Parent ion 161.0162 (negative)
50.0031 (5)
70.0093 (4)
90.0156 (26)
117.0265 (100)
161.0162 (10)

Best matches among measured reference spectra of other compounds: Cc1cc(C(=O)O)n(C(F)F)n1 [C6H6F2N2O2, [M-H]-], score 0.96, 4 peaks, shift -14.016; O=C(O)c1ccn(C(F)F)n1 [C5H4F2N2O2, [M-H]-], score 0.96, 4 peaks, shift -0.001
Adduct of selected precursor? [M-H]-
From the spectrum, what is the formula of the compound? C5H4F2N2O2
Characteristic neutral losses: CO2 (carbon dioxide) to 117.0265
Structure, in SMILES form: O=C(O)c1ccnn1C(F)F
Which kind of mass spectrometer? Orbitrap ID-X
Which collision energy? NCE 15%
